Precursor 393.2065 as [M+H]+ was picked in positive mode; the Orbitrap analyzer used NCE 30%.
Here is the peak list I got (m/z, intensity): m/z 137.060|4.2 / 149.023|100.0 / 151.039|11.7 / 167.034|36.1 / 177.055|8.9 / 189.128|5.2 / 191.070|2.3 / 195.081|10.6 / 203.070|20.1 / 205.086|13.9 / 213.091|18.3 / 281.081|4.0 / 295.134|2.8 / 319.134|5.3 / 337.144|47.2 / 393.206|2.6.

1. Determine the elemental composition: C25H28O4
2. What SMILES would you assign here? CC(C)=CCc1cc(C2CC(=O)c3ccc(O)c(CC=C(C)C)c3O2)ccc1O
3. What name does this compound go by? Glabrol
